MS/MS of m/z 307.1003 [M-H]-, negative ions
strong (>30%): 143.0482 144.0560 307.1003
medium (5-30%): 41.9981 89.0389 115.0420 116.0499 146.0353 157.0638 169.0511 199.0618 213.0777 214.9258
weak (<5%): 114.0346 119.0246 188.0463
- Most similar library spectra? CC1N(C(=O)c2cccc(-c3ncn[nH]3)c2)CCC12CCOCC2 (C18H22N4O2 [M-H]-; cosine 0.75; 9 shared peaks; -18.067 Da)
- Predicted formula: C14H14F2N4O2
- Precursor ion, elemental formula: C14H13F2N4O2-
- Major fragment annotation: 144.0560 C8H6N3-, 143.0482 C8H5N3-, 116.0499 C8H6N-
- Groups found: amide; benzene ring; morpholine
- Canonical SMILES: O=C(c1ccc(-c2ncn[nH]2)cc1)N1CCOC(C(F)F)C1
- Instrument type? Orbitrap ID-X
- Collision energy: NCE 60
